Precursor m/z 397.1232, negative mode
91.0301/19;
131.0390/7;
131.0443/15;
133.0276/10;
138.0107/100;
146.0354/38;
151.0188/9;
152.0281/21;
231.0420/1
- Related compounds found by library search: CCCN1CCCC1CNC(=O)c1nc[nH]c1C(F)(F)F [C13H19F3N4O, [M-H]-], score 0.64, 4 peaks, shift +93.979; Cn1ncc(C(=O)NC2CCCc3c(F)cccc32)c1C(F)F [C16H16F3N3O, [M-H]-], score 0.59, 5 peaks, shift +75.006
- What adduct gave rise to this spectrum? [M-H]-
- Determine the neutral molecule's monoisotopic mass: 398.1321
- Based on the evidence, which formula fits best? C18H21ClF2N4O2
- DBE: 9
- Which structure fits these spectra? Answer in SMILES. Cn1ncc(C(=O)NCC(c2ccccc2Cl)N2CCOCC2)c1C(F)F
- Exam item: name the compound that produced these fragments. N-[2-(2-chlorophenyl)-2-(morpholin-4-yl)ethyl]-5-(difluoromethyl)-1-methyl-1H-pyrazole-4-carboxamide
- MS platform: Bruker timsTOF Pro 2
- Energy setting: 60 eV
- CCS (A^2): 200.2
